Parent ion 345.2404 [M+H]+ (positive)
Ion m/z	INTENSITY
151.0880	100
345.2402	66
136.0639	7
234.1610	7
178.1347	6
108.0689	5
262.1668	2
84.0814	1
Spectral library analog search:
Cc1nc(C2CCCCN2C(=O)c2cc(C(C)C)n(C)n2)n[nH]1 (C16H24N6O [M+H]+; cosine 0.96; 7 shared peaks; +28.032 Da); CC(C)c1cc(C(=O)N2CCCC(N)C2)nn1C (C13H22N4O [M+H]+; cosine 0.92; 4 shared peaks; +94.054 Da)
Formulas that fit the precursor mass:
C18H28N6O (+1.9 ppm), C18H36N2S2 (+3.3 ppm), C12H30F2N6O3 (-4.7 ppm), C20H34F2S (-5.2 ppm), C17H32N2O5 (+5.8 ppm); 18 CHNOPSFCl formulas within 10 ppm
What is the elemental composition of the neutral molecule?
C18H28N6O
What's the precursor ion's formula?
C18H29N6O+
Annotated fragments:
234.1610 C13H20N3O+; 178.1347 C10H16N3+; 151.0880 C8H11N2O+; 108.0689 C6H8N2+
Structure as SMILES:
CC(C)c1nc(C2CCCCN2C(=O)c2cc(C(C)C)n(C)n2)n[nH]1
Which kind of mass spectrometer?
Bruker timsTOF Pro 2
CE:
stepped 20/40/60 eV
Collision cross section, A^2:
190.2
